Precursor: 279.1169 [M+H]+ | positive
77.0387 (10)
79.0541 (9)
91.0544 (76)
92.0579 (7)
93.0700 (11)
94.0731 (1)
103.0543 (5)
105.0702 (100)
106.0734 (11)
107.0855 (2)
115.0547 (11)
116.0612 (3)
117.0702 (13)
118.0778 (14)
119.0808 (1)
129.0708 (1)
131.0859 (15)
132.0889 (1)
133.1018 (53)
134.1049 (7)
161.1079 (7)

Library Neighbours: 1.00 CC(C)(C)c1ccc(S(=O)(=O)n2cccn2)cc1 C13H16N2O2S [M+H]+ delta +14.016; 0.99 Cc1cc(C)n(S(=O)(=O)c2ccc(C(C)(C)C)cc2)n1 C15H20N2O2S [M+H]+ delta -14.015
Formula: C14H18N2O2S
Fragments: 133.1018 C10H13+; 131.0859 C10H11+; 118.0778 C9H10+; 117.0702 C9H9+; 115.0547 C9H7+; 79.0541 C6H7+; 77.0387 C6H5+
Rdbe: 7
Smiles: Cc1ccn(S(=O)(=O)c2ccc(C(C)(C)C)cc2)n1
Instrument: Bruker timsTOF Pro 2
Collision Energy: 40 eV
Ccs: 166.0
